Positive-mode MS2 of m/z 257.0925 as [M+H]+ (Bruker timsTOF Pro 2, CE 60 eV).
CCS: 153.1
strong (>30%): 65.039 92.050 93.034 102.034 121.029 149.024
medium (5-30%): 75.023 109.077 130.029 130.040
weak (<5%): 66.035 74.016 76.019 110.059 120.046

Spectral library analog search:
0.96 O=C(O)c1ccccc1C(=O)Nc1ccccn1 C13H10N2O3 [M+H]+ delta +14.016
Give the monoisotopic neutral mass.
256.0848
Which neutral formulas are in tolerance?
C6H14ClFN6O2 (+0.6 ppm), C14H12N2O3 (+1.7 ppm), C9H15F3N2OS (-1.9 ppm); 26 CHNOPSFCl formulas within 10 ppm
Which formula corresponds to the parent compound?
C14H12N2O3
Assigned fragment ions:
121.029 C7H5O2+; 93.034 C6H5O+; 92.050 C6H6N+
Elucidated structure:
O=C(O)c1ccccc1C(=O)Nc1cccc(C)n1
